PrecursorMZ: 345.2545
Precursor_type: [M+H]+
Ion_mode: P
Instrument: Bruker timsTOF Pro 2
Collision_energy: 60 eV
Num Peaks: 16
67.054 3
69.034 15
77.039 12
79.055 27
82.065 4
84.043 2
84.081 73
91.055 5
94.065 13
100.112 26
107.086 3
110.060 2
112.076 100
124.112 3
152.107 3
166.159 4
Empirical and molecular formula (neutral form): C21H32N2O2
State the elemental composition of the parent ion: C21H33N2O2+
Is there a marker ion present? 84.081 = tetrahydropyridinium (piperidine type)
Which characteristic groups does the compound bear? amide; piperidine
Proposed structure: CC(C)N(CC1CC2C=CC1C2)C(=O)C1CCN(C(=O)C2CC2)CC1
